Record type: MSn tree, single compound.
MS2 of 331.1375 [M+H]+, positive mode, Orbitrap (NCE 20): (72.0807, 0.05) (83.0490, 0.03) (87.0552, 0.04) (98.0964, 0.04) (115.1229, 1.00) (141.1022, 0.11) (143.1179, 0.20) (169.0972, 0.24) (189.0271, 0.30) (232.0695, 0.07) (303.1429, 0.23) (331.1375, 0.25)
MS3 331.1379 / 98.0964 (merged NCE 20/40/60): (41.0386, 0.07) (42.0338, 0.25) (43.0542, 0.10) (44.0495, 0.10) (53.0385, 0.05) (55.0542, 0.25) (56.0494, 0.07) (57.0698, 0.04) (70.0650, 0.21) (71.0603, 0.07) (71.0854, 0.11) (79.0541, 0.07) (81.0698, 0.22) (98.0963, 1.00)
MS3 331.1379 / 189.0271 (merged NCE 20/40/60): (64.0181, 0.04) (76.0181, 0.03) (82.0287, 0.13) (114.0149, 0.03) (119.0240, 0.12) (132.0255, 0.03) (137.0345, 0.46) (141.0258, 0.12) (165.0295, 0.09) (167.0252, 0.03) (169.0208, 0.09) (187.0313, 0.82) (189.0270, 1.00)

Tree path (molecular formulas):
C14H18F3N4O2+, minus C8H6F3N3O2 gives C6H12N+
C14H18F3N4O2+, minus C7H14N2O gives C7H4F3N2O+
1. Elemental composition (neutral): C14H17F3N4O2
2. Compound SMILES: CC(C)C1C(=O)NCCN1C(=O)Nc1ccc(C(F)(F)F)nc1
